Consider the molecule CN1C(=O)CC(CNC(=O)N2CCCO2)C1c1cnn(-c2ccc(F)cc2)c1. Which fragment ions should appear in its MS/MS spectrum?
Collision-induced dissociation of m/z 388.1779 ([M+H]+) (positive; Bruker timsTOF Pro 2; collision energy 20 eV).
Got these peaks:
272.120 100 C15H15FN3O+
315.126 84 C16H16FN4O2+
260.120 46 C14H15FN3O+
226.119 8 C10H16N3O3+
129.066 8 C5H9N2O2+
110.061 8
241.078 4 C14H10FN2O+
388.178 3 C19H23FN5O3+
74.060 2 C3H8NO+
